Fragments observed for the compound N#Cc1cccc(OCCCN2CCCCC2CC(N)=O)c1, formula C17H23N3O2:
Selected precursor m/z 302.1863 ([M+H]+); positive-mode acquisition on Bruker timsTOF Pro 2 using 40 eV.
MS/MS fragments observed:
* [83.074,10] C5H9N+
* [96.081,9] C6H10N+
* [97.089,13] C6H11N+
* [98.097,67] C6H12N+
* [124.112,31] C8H14N+
* [132.045,7] C8H6NO+
* [215.119,4] C13H15N2O+
* [243.150,100] C15H19N2O+
